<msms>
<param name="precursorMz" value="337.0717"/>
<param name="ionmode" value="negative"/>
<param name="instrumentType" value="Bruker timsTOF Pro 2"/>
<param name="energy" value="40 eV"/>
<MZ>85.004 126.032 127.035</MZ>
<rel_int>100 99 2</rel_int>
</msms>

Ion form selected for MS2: [M-H]-
Q: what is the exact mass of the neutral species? 338.0782
Which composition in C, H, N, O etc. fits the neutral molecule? C14H15ClN4O4
Peak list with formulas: 126.032 C4H4N3O2-
Which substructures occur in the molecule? amide; methoxy; nitro; benzene ring; pyrazole; aryl chloride
Chemical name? N-[2-(3-chlorophenyl)-2-methoxyethyl]-5-methyl-4-nitro-1H-pyrazole-3-carboxamide
Proposed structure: COC(CNC(=O)c1n[nH]c(C)c1[N+](=O)[O-])c1cccc(Cl)c1
